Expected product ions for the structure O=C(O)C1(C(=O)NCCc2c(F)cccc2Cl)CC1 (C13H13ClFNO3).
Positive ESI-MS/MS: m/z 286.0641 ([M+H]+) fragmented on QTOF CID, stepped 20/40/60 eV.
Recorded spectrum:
268.055: 100 (C13H12ClFNO2+)
157.022: 53 (C8H7ClF+)
101.039: 19
286.065: 12 (C13H14ClFNO3+)
137.016: 11
113.024: 10 (C5H5O3+)
121.045: 8 (C8H6F+)
97.029: 7
95.013: 5
250.044: 5 (C13H10ClFNO+)
75.024: 3
174.050: 3 (C8H10ClFN+)
Collision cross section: 156.6
